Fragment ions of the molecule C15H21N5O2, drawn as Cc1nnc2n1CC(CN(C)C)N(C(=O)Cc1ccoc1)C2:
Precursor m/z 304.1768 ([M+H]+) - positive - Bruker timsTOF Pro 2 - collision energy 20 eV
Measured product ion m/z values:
| m/z | rel. int. |
|---|---|
| 122.072 | 3 |
| 151.099 | 3 |
| 196.156 | 9 |
| 209.129 | 2 |
| 231.125 | 5 |
| 259.120 | 100 |
| 261.136 | 2 |
| 304.177 | 63 |
CCS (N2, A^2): 172.0
